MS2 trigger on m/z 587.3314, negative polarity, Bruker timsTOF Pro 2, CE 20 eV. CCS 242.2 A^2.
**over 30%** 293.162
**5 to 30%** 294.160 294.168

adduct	[2M-H]-
formula	C14H22N4O3
